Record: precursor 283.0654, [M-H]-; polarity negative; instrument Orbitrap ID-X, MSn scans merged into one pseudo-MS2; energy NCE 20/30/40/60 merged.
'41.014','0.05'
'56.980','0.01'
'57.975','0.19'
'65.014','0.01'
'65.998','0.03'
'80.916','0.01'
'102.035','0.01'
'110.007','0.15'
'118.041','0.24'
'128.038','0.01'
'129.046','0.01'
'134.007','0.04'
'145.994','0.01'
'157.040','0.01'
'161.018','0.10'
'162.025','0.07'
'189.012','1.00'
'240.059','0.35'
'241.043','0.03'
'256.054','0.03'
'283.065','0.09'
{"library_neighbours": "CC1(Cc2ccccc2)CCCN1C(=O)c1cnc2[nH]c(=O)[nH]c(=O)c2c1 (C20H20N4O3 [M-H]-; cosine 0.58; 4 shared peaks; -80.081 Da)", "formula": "C14H12N4OS", "fragments": "240.059 C13H10N3S-, 189.012 C9H5N2OS-, 110.007 C5H4NS-", "class": "Diazanaphthalenes / Benzodiazines", "name": "Nolatrexed", "smiles": "Cc1ccc2[nH]c(N)nc(=O)c2c1Sc1ccncc1"}
